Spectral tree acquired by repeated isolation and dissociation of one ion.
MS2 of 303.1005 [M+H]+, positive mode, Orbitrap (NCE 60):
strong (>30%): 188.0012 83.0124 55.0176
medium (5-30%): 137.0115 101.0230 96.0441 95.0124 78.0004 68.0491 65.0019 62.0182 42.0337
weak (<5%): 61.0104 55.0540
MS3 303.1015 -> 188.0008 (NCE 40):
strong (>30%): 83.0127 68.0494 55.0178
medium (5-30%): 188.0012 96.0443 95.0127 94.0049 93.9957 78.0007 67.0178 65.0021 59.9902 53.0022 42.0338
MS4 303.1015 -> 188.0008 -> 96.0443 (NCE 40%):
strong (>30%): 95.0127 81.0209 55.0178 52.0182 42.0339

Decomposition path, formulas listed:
C12H19N2O5S+ -(C6H13NO)-> C6H6NO4S+ -(CO3S)-> C5H6NO+
- State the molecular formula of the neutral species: C12H18N2O5S
- Structure, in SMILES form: CCC1COCCN1C(=O)c1coc(S(=O)(=O)NC)c1
